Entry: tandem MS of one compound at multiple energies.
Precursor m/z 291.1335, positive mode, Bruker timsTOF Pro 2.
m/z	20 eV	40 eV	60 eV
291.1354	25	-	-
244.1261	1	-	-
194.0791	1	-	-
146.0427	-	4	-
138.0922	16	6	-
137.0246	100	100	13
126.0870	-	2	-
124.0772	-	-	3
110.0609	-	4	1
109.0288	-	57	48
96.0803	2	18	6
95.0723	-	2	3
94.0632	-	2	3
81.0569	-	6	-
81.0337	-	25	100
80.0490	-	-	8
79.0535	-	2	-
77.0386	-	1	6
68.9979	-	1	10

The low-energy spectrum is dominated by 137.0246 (C7H5O3+), the high-energy spectrum by 81.0337 (C5H5O+).
Adduct: [M+H]+
Fragments: 138.0922 C8H12NO+, 137.0246 C7H5O3+, 109.0288 C6H5O2+, 96.0803 C6H10N+, 81.0337 C5H5O+
Formula: C15H18N2O4
Smiles: Cc1noc(C)c1C(C)CNC(=O)c1cc(O)cc(O)c1
Name: N-[2-(3,5-dimethyl-1,2-oxazol-4-yl)propyl]-3,5-dihydroxybenzamide
